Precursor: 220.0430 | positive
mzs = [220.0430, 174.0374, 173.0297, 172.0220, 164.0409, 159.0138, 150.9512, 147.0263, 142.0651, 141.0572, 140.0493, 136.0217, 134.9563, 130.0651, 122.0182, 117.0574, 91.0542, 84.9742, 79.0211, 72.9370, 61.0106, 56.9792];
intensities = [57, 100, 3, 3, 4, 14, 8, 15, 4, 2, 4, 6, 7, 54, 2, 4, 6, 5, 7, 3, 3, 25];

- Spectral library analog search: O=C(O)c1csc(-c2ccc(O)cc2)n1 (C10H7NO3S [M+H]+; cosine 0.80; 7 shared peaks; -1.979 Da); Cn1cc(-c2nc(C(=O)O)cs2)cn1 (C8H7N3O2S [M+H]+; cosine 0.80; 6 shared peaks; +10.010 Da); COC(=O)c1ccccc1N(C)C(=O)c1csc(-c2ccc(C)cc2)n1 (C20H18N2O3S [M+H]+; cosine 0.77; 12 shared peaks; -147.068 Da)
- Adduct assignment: [M+H]+
- So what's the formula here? C11H9NO2S
- What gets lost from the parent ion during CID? CH2O2 (formic acid (or H2O + CO)) to 174.0374
- Substructures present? carboxylic acid, benzene ring, thiazole
- Deduced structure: Cc1ccc(-c2nc(C(=O)O)cs2)cc1
- Instrument: Orbitrap ID-X
- Energy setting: NCE 45%
